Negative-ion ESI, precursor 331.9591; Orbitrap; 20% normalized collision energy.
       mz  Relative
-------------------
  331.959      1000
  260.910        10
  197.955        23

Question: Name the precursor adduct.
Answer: [M-H]-
Question: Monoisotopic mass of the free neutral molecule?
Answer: 332.9670
Question: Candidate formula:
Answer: C11H12BrNO4S
Question: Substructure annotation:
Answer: amide, sulfonamide, benzene ring, aryl bromide
Question: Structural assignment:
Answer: O=S(=O)(NC(=O)c1ccc(Br)cc1)C1CCOC1
